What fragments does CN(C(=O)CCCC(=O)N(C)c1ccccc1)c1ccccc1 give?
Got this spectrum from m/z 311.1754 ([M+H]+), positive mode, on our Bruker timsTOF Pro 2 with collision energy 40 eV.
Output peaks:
| m/z | rel. int. |
|---|---|
| 106.0656 | 13 |
| 108.0814 | 6 |
| 134.0605 | 45 |
| 176.1076 | 100 |
| 204.1026 | 5 |
Collision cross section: 176.7
